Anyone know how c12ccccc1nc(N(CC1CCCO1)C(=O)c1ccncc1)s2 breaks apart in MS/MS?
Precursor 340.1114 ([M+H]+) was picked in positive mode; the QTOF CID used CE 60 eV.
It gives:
Intense (30-100%) at m/z 78.0344 [C5H4N+],79.0418 [C5H5N+],80.0501 [C5H6N+],169.0762 [C11H9N2+],174.0375 [C10H8NS+],200.0405 [C11H8N2S+],201.0483 [C11H9N2S+],228.0596 [C12H10N3S+].
Collision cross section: 180.8
